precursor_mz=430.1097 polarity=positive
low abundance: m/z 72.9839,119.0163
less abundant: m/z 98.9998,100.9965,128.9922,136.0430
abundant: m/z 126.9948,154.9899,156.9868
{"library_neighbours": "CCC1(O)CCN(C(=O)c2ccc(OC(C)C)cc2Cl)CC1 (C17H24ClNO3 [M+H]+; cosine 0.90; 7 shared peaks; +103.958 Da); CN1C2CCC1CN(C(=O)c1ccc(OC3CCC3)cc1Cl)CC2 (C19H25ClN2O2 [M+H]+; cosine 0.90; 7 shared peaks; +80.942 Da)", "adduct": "[M+H]+", "formula": "C19H24ClNO6S", "smiles": "O=C(OCC(=O)N(C1CCCCC1)C1CCS(=O)(=O)C1)c1cc(Cl)ccc1O", "instrument": "Bruker timsTOF Pro 2", "collision_energy": "60 eV", "ccs": "196.7"}
